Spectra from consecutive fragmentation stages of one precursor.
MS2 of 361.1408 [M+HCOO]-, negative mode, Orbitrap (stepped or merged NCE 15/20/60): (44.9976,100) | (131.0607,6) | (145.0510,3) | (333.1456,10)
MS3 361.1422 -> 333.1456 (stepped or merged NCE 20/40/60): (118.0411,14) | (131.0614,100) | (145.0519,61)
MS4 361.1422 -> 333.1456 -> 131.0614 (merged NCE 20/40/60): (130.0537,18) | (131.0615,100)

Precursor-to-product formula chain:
C19H17N6O2- -(CO)-> C18H17N6O- -(C10H10N4O)-> C8H7N2-
Question: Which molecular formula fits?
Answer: C18H16N6
Question: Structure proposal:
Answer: c1cnc2ncnc(N3CC(n4c(C)nc5ccccc54)C3)c2c1
